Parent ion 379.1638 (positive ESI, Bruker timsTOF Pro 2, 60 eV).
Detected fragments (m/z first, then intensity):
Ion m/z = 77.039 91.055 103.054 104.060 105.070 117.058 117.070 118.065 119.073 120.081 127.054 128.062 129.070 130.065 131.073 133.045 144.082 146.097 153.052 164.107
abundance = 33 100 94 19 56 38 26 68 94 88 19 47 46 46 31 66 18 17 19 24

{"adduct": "[M+H]+", "neutral_mass": "378.1555", "precursor_ion": "C20H22F3N2O2+", "fragments": "120.081 C8H10N+, 119.073 C8H9N+, 118.065 C8H8N+, 103.054 C8H7+, 91.055 C7H7+", "diagnostic_ions": "91.055 = benzyl/tropylium; 77.039 = phenyl", "formula": "C20H21F3N2O2", "rdbe": "10", "groups": "urea, benzene ring, morpholine, trifluoromethyl", "smiles": "O=C(NCCc1ccccc1C(F)(F)F)N1CCOC(c2ccccc2)C1", "name": "2-phenyl-N-{2-[2-(trifluoromethyl)phenyl]ethyl}morpholine-4-carboxamide"}
